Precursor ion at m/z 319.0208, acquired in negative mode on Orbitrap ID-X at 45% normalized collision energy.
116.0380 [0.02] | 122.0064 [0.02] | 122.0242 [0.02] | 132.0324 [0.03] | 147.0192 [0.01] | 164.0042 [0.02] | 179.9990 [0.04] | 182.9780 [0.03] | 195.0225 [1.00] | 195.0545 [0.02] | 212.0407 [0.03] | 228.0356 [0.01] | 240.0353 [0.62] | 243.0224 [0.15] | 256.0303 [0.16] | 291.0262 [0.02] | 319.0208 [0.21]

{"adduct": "[M-H]-", "neutral_mass": "320.0289", "candidate_formulas": "C15H5FN6S (+0.1 ppm), C14H7ClF2N4O (+1.3 ppm), C14H12N2O3S2 (-2.7 ppm); 46 CHNOPSFCl formulas within 5 ppm", "formula": "C14H12N2O3S2", "precursor_ion": "C14H11N2O3S2-", "rdbe": "10", "smiles": "c1cc(S(C)(=O)=O)ccc1Nc1nc(-c2ccoc2)cs1"}
